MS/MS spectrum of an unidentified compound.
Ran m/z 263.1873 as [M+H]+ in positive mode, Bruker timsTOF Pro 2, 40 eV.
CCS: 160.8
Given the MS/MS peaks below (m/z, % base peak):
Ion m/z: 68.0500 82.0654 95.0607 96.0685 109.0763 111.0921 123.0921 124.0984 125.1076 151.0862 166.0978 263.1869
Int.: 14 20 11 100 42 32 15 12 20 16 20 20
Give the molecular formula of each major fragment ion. 166.0978 C8H12N3O+; 151.0862 C8H11N2O+; 125.1076 C7H13N2+; 123.0921 C7H11N2+; 111.0921 C6H11N2+; 109.0763 C6H9N2+; 96.0685 C5H8N2+; 82.0654 C5H8N+. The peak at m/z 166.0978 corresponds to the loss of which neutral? C6H11N. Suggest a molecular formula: C14H22N4O. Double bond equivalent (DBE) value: 6. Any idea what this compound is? N-(2-cyano-2-methylethyl)-N-ethyl-2-[2-(propan-2-yl)-1H-imidazol-1-yl]acetamide. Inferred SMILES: CCN(CC(C)C#N)C(=O)Cn1ccnc1C(C)C.
